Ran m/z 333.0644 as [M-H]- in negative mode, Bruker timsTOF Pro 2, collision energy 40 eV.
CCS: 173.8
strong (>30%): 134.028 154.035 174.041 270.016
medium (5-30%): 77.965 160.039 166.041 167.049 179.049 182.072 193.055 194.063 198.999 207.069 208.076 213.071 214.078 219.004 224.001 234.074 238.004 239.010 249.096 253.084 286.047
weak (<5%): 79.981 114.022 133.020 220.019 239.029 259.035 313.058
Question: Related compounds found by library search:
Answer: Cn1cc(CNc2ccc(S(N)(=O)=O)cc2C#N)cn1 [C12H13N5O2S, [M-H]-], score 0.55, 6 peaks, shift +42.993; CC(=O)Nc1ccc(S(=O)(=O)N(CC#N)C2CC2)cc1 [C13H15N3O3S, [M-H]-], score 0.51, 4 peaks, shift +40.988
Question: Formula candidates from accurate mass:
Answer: C12H13F3N4O2S (+1.6 ppm), C17H16ClFN2S (+3.0 ppm), C15H7FN8O (-3.0 ppm), C14H12ClFN6O (-8.5 ppm); 101 CHNOPSFCl formulas within 10 ppm
Question: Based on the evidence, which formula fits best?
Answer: C12H13F3N4O2S
Question: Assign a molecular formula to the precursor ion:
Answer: C12H12F3N4O2S-
Question: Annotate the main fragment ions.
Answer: 286.047 C11H10F2N3O2S-, 253.084 C12H10F3N3-, 224.001 C7H5F3NO2S-, 219.004 C7H5F2N2O2S-, 214.078 C12H9FN3-, 198.999 C7H4FN2O2S-, 182.072 C11H8N3-, 77.965 NO2S-
Question: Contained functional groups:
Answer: aniline nitrogen, sulfonamide, benzene ring, pyrazole, trifluoromethyl
Question: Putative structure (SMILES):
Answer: Cn1cc(CNc2ccc(S(N)(=O)=O)cc2C(F)(F)F)cn1
